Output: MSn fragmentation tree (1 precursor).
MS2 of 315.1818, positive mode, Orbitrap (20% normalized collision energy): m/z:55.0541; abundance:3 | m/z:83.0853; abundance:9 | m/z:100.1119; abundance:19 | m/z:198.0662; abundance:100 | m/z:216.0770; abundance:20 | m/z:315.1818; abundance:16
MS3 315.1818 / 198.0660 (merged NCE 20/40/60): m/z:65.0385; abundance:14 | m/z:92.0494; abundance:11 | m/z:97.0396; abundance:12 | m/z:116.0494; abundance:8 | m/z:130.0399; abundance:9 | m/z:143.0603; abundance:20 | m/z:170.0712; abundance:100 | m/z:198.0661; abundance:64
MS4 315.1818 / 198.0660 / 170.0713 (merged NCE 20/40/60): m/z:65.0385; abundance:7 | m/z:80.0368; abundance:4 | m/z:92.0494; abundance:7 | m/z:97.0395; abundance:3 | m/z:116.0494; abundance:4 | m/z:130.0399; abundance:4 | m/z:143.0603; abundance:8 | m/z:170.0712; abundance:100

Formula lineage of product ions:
C17H23N4O2+, minus C6H15NO gives C11H8N3O+, minus CO gives C10H8N3+
- Fragmented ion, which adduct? [M+H]+
- Give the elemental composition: C17H22N4O2
- Structure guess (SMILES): CCC(C)C(CO)NC(=O)c1cccc(Nc2ncccn2)c1
